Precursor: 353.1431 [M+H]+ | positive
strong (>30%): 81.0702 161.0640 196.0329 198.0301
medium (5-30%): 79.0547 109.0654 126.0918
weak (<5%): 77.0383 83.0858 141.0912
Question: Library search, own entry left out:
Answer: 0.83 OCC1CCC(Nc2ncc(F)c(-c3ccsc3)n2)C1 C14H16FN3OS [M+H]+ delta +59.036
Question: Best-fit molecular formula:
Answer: C18H22ClFN2O2
Question: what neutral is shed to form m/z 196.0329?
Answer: C8H15NO2
Question: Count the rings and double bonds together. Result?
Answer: 8
Question: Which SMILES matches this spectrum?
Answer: COC1CCCC(C(=O)NCCc2c[nH]c3cc(F)c(Cl)cc23)C1
Question: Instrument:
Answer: Bruker timsTOF Pro 2
Question: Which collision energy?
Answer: 40 eV
Question: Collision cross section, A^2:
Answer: 179.2
